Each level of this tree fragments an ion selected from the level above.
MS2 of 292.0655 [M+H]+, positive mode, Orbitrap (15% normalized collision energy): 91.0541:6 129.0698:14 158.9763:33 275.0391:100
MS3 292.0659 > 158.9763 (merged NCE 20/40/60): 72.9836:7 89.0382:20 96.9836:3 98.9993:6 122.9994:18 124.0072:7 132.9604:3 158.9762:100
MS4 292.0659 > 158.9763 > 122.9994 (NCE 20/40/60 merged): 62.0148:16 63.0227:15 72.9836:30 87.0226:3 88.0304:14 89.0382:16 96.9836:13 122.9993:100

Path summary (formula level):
C16H16Cl2N+ -(C9H11N)-> C7H5Cl2+ -(ClH)-> C7H4Cl+
formula	C16H15Cl2N
smiles	NC1CCC(c2ccc(Cl)c(Cl)c2)c2ccccc21
name	Dasotraline
